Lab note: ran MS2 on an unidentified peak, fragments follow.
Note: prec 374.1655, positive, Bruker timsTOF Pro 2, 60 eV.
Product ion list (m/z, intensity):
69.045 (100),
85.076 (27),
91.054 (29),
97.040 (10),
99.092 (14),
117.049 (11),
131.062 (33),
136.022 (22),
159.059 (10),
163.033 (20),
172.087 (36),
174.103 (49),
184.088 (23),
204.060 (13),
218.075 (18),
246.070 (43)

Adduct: [M+H]+
Formula: C18H23N5O2S
Smiles: CC(=O)N1CCN(C(=O)CSc2nnc(C)n2-c2ccccc2C)CC1
